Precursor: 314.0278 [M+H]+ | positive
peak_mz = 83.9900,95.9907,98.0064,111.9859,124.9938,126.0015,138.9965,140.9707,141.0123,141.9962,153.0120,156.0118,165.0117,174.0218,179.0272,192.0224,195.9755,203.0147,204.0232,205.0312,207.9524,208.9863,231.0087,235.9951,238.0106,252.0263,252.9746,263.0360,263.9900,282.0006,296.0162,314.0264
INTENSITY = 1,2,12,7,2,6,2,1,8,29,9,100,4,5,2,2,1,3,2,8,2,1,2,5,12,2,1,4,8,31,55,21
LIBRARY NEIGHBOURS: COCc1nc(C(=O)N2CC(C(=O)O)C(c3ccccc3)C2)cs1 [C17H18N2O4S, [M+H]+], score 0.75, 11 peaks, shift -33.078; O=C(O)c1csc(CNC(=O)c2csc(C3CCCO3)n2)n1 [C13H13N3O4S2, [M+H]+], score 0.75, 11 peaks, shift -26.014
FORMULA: C11H11N3O4S2
PRECURSOR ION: C11H12N3O4S2+
FRAGMENTS: 296.0162 C11H10N3O3S2+, 282.0006 C10H8N3O3S2+, 156.0118 C6H6NO2S+
SMILES: c1sc(COC)nc1C(=O)NCc1nc(C(=O)O)cs1
INSTRUMENT: Bruker timsTOF Pro 2
COLLISION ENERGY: stepped 20/40/60 eV
CCS: 172.1
